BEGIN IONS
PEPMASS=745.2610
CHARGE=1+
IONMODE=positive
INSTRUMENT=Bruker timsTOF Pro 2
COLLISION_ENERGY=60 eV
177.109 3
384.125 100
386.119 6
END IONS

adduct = [2M+Na]+
neutral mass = 361.1348
formula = C19H23NO4S
smiles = COc1ccc(C)cc1S(=O)(=O)N1CC(C)OCC1c1ccccc1
name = 4-(2-methoxy-5-methylbenzenesulfonyl)-2-methyl-5-phenylmorpholine
